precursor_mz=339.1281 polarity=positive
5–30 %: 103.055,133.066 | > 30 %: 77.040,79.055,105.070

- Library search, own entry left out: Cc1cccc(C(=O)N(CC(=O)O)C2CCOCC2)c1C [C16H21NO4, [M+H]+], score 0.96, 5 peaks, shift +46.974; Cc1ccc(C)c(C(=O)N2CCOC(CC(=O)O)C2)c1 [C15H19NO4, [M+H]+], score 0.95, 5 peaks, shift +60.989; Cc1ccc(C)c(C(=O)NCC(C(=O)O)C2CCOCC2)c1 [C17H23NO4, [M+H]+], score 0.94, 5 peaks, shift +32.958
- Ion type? [M+H]+
- Suggest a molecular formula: C18H18N4OS
- Groups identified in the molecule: amide, benzene ring
- In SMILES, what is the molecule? Cc1cc(C)cc(C(=O)Nc2ccccc2Sc2nncn2C)c1
- MS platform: Bruker timsTOF Pro 2
- Which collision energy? 60 eV
- CCS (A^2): 184.1
